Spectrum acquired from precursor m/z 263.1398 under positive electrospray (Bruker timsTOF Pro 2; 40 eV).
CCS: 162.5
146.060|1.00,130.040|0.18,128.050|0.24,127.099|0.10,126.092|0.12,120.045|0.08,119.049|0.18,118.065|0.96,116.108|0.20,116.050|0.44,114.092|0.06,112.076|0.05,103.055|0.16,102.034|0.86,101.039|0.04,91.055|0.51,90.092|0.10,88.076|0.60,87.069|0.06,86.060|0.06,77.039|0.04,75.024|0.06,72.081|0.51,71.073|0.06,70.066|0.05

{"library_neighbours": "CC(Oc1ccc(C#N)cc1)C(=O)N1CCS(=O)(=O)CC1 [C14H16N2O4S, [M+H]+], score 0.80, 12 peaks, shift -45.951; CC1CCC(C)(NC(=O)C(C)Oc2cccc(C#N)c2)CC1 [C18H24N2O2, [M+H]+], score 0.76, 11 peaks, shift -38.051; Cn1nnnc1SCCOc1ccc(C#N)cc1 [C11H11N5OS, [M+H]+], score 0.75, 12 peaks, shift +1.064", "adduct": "[M+H]+", "candidate_formulas": "C14H18N2O3 (+3.0 ppm), C12H20F2N2S (+3.8 ppm), C13H23ClO3 (-4.0 ppm), C9H18F4N2O2 (+7.9 ppm), C14H21ClF2 (+9.7 ppm); 14 CHNOPSFCl formulas within 10 ppm", "formula": "C14H18N2O3", "rdbe": "7", "smiles": "CC(Oc1cccc(C#N)c1)C(=O)N(C)C(C)CO"}
